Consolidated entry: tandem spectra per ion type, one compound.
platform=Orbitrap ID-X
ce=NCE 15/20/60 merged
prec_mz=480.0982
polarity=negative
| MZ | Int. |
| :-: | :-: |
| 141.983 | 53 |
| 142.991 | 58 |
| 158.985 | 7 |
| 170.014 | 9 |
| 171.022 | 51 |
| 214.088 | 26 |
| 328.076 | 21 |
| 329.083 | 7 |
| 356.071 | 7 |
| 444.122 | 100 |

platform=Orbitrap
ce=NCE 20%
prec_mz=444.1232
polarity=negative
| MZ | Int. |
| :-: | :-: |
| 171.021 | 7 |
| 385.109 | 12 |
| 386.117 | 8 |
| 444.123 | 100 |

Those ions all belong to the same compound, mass 445.1288 from 480.0982 as [M+Cl]-; 445.1305 from 444.1232 as [M-H]-.
FORMULA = C23H24ClNO6
FRAGMENTS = from the [M-H]- precursor, 386.117 C21H21ClNO4-, 385.109 C21H20ClNO4-, 171.021 C8H8ClO2-
SMILES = CCOc1cc(C2C3=C(CCCC3=O)NC3=C2C(=O)CCC3)cc(Cl)c1OCC(=O)O
